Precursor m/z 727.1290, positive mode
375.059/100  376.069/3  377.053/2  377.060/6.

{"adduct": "[2M+Na]+", "neutral_mass": "352.0693", "formula": "C16H14F2N2O3S", "rdbe": "10", "instrument": "Bruker timsTOF Pro 2", "collision_energy": "20/40/60 eV combined", "ccs": "243.3"}
